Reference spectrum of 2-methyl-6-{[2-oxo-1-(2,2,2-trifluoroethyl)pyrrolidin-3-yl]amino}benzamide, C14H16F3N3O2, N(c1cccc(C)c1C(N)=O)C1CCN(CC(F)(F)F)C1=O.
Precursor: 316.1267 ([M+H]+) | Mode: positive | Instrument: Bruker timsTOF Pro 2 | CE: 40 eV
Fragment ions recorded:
91.0543 5 C7H7+
107.0737 6
117.0704 16 C9H9+
127.0545 4 C10H7+
132.0809 10 C9H10N+
143.0731 2 C10H9N+
144.0816 100
164.0328 39 C6H5F3NO+
172.0761 2 C11H10NO+
271.1044 8 C13H14F3N2O+
281.0898 6 C14H12F3N2O+
CCS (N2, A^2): 164.2
